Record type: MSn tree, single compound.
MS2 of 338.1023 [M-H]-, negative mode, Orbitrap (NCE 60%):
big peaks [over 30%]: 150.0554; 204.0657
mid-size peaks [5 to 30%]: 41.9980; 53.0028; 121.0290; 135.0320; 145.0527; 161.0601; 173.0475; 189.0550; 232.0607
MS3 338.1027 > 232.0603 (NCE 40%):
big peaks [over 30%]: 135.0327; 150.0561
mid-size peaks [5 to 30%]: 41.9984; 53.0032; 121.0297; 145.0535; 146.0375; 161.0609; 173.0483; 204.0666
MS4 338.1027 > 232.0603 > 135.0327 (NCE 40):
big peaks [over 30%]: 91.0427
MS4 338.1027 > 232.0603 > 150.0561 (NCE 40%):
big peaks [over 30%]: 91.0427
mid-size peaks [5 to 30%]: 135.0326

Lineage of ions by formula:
C19H16NO5- -(C7H6O)-> C12H10NO4- -(C5H5O2)-> C7H5NO2-
C19H16NO5- -(C7H6O)-> C12H10NO4- -(C4H2O2)-> C8H8NO2-
1. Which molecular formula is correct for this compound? C19H17NO5
2. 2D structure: COC(=O)c1ccc(NC(=O)C2CC(=O)OC2c2ccccc2)cc1
